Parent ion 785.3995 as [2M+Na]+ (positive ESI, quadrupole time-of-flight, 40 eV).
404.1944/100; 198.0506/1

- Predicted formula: C22H27N3O3
